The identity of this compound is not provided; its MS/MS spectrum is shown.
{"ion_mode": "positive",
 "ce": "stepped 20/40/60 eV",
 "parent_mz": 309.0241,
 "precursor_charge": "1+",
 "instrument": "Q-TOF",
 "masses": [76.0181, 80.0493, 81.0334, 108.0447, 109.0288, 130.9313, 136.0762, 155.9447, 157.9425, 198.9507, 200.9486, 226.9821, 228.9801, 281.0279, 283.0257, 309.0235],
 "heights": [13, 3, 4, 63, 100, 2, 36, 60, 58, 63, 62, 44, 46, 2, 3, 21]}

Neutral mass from [M+H]+: 309.0241 - 1.0073 = 308.0168 Da.
Allowing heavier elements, C13H13BrN2O2 fits at +2.5 ppm (RDBE 8).
Explaining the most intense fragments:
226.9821 C8H8BrN2O+, loss of C5H6O
198.9507 C6H4BrN2O+, loss of C7H10O
155.9447 C5H3BrN+, loss of C8H11NO2
136.0762 C8H10NO+, loss of C5H4BrNO
109.0288 C6H5O2+, loss of C7H9BrN2
108.0447 C6H6NO+, loss of C7H8BrNO
81.0334 C5H5O+, loss of C8H9BrN2O
76.0181 C5H2N+, loss of C8H12BrNO2
Fragment-to-structure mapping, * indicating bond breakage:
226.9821 *C(=O)N(CC)c1ccc(Br)cn1
198.9507 *C(=O)N(*)c1ccc(Br)cn1
155.9447 *c1ccc(Br)cn1
109.0288 *C(=O)c1occc1C
Which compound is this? N-(5-bromopyridin-2-yl)-N-ethyl-3-methylfuran-2-carboxamide, C13H13BrN2O2, SMILES CCN(C(=O)c1occc1C)c1ccc(Br)cn1.
